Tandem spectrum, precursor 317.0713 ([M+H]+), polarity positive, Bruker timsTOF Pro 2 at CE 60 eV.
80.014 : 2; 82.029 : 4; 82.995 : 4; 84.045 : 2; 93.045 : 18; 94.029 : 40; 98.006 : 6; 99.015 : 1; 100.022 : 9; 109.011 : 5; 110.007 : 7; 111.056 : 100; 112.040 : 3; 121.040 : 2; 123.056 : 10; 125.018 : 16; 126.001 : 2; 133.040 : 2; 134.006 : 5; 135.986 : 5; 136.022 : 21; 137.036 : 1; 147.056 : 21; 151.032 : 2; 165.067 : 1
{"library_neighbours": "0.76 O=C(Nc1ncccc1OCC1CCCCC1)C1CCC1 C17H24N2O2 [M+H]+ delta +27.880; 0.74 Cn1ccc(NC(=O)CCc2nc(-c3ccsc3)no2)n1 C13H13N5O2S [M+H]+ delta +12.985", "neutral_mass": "316.0630", "formula": "C14H12N4O3S", "rdbe": "11", "smiles": "O=C(CCc1nc(-c2ccsc2)no1)Nc1ncccc1O"}
